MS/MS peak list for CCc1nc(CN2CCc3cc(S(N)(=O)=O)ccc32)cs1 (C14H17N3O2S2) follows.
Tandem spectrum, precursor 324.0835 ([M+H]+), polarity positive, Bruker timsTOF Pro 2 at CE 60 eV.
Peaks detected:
s (> 30 %): m/z 70.995, 126.037 [C6H8NS+]
m (5–30 %): m/z 118.066 [C8H8N+], 134.060, 117.057 [C8H7N+], 91.054 [C7H7+], 154.066, 170.061, 188.053, 156.082, 204.048, 243.095 [C14H15N2S+]
w (≤ 5 %): m/z 143.072, 132.080 [C9H10N+], 106.065
Collision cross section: 176.3
